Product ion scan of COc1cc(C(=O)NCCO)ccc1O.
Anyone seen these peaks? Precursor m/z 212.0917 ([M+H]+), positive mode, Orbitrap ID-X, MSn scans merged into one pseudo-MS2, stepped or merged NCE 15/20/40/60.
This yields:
BIG PEAKS (> 30 %) at m/z 151.0389.
MID-SIZE PEAKS (5–30 %) at m/z 108.0204 65.0384 52.0307 67.0540 77.0385 80.0255 55.0177.
